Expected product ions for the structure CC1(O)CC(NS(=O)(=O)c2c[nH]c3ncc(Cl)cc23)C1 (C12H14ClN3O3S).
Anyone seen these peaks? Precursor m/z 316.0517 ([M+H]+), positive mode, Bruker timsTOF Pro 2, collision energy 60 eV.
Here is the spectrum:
90.0342 0.09 | 106.0525 0.03 | 111.9952 0.12 | 116.0372 0.09 [C7H4N2+] | 117.0452 0.25 [C7H5N2+] | 123.9947 0.04 | 125.0029 0.26 | 151.0061 0.07 [C7H4ClN2+] | 152.0143 1.00 | 167.0010 0.22
CCS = 175.3
